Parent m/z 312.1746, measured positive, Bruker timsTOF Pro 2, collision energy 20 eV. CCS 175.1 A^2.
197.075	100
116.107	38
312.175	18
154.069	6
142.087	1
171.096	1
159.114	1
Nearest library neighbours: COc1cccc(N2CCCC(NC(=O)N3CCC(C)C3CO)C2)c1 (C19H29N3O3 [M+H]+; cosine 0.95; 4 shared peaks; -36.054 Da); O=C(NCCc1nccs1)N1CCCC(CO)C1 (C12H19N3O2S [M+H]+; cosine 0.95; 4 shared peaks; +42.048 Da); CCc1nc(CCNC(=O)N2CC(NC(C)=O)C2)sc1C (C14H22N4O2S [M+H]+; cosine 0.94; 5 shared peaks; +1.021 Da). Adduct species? [M+H]+. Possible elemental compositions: C13H19F2N7 (+1.0 ppm), C15H25N3O2S (+1.8 ppm), C13H30NO3PS (-3.5 ppm), C14H30ClNO2S (-4.0 ppm), C12H24ClF2N5 (-4.8 ppm); 25 CHNOPSFCl formulas within 10 ppm. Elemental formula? C15H25N3O2S. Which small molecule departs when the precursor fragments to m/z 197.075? C6H13NO. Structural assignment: CCc1nc(CCNC(=O)N2CCC(C)C2CO)sc1C. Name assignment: N-[2-(4-ethyl-5-methyl-1,3-thiazol-2-yl)ethyl]-2-(hydroxymethyl)-3-methylpyrrolidine-1-carboxamide.
